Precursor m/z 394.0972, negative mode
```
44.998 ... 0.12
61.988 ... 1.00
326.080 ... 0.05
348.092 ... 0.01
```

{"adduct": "[M+HCOO]-", "candidate_formulas": "C12H22F3NO3S2 (-0.9 ppm), C15H13F2N5O3 (+1.0 ppm), C18H15N5OS (-2.1 ppm), C12H20ClN5O3S (+4.2 ppm), C11H21F2NO7S (-4.8 ppm); 41 CHNOPSFCl formulas within 5 ppm", "formula": "C18H15N5OS", "rdbe": "14", "instrument": "Orbitrap ID-X", "collision_energy": "NCE 15"}
